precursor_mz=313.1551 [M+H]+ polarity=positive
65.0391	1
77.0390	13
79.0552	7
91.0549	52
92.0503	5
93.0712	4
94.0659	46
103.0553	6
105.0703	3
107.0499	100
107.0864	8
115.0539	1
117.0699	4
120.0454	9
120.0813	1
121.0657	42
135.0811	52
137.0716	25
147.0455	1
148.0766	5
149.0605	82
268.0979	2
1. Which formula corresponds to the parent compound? C18H20N2O3
2. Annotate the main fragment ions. 149.0605 C9H9O2+; 107.0499 C7H7O+; 91.0549 C7H7+
3. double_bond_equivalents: 10
4. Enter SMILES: CCOc1ccccc1CCC(=O)Nc1cccc(C(N)=O)c1
5. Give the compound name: 3-[3-(2-ethoxyphenyl)propanamido]benzamide
6. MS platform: Bruker timsTOF Pro 2
7. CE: 40 eV
8. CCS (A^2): 177.3
